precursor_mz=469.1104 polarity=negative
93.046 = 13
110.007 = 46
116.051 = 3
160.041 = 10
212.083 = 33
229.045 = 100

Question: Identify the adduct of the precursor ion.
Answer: [M+Cl]-
Question: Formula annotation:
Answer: C23H22N4O3S
Question: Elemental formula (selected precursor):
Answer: C23H22ClN4O3S-
Question: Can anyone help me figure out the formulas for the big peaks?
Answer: 229.045 C12H9N2OS-; 110.007 C5H4NS-; 93.046 C5H5N2-
Question: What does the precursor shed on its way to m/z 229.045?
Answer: C11H13ClN2O2
Question: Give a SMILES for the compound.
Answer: O=C(CNC(=O)c1ccccc1)NCCSc1ccc(C(=O)Nc2ccccc2)cn1
Question: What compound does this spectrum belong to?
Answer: N-PHENYL-6-({2-[2-(PHENYLFORMAMIDO)ACETAMIDO]ETHYL}SULFANYL)PYRIDINE-3-CARBOXAMIDE
Question: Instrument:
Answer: Orbitrap ID-X
Question: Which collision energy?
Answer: NCE 60
